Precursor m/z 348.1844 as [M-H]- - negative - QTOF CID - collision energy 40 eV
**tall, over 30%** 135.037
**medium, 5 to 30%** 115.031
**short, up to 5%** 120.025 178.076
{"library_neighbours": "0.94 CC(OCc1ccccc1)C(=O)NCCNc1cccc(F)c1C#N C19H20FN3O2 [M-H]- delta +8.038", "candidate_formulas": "C18H28N3O2P (-0.7 ppm), C17H24FN5O2 (+0.8 ppm), C16H29ClFN3O2 (-4.5 ppm), C20H31NS2 (+5.4 ppm); 27 CHNOPSFCl formulas within 10 ppm", "formula": "C17H24FN5O2", "smiles": "O1CCN(CCN(C)C(=O)NCCNc2cccc(F)c2C#N)CC1", "name": "1-{2-[(2-cyano-3-fluorophenyl)amino]ethyl}-3-methyl-3-[2-(morpholin-4-yl)ethyl]urea"}
